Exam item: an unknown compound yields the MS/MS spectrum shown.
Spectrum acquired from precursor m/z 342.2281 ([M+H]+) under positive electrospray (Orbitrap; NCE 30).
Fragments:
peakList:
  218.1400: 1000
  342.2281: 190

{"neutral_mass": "341.2216", "fragments": "218.1400 C11H16N5+", "formula": "C19H27N5O", "rdbe": "9", "name": "3-CYCLOPENTYL-1-(4-{[1,2,4]TRIAZOLO[4,3-A]PYRIDIN-3-YL}-1,4-DIAZEPAN-1-YL)PROPAN-1-ONE", "smiles": "O=C(CCC1CCCC1)N1CCCN(c2nnc3ccccn23)CC1"}
